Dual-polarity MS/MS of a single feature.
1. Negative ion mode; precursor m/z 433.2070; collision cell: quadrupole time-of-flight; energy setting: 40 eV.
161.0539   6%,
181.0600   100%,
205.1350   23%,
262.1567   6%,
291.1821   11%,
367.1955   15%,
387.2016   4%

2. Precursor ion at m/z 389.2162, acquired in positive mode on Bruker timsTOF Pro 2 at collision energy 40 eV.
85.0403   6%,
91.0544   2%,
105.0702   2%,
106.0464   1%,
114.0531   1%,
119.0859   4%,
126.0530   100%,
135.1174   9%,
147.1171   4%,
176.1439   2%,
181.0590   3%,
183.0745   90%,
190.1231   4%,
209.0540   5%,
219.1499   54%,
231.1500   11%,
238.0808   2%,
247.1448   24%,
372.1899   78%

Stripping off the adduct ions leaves 388.2088 from 433.2070 as [M+HCOO]-, 388.2089 from 389.2162 as [M+H]+.
Question: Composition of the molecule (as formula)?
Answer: C18H27F3N4O2
Question: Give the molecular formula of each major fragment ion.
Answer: from the [M+HCOO]- precursor, 387.2016 C18H26F3N4O2-, 367.1955 C18H25F2N4O2-, 291.1821 C15H23N4O2-, 205.1350 C12H17N2O-, 181.0600 C6H8F3N2O-
Question: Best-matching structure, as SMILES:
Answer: NC1(CNC(=O)N2CC(=O)N(CCC(F)(F)F)C2)C2CC3CC(C2)CC1C3
Question: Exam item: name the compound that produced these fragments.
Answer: N-[(2-aminoadamantan-2-yl)methyl]-4-oxo-3-(3,3,3-trifluoropropyl)imidazolidine-1-carboxamide
